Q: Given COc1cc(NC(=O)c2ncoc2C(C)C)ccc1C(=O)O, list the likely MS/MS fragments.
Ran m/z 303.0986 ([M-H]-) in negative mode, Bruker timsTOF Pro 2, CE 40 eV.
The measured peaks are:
	107.038/999 (C6H5NO-)
	118.029/106 (C7H4NO-)
	122.061/967 (C7H8NO-)
	134.024/46 (C7H4NO2-)
	151.027/178 (C7H5NO3-)
	166.051/271 (C8H8NO3-)
	178.015/48 (C8H4NO4-)
	201.031/124 (C10H5N2O3-)
Collision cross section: 174.6
